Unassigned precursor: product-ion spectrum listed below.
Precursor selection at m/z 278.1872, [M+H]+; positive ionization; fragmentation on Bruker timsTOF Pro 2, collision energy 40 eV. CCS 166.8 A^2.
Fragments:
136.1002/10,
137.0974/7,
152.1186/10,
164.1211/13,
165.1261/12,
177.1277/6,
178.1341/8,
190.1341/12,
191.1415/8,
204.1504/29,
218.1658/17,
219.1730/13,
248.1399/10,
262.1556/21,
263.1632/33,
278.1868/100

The [M+H]+ assignment implies a neutral mass of 278.1872 - 1.0073 = 277.1799 Da.
The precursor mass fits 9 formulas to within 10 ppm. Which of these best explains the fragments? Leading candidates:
C15H23N3O2 +3.2 ppm, 90%
C8H20FN9O +8.8 ppm, 60%
C10H21F2N7 -9.8 ppm, 53%
Most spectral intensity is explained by C15H23N3O2; it sits at +3.2 ppm with RDBE 6.
How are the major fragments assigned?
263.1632 C14H21N3O2+, loss of a methyl radical (CH3)
262.1556 C14H20N3O2+, loss of CH4
218.1658 C13H20N3+, loss of acetic acid (C2H4O2)
204.1504 C12H18N3+, loss of C3H6O2 (methyl acetate or propionic acid)
190.1341 C11H16N3+, loss of C4H8O2
152.1186 C8H14N3+, loss of C7H10O2
136.1002 C8H12N2+, loss of C7H12NO2
Substructure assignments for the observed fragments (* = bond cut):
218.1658 *C1CCCCN1c1cc(C(C)(C)C)ncn1
190.1341 *CCCN(*)c1cc(C(C)(C)C)ncn1
152.1186 *N(*)c1cc(C(C)(C)C)ncn1
136.1002 *c1cc(C(C)(C)C)ncn1
Structure: C(=O)(O)CC1CCCCN1c1cc(C(C)(C)C)ncn1 (C15H23N3O2).
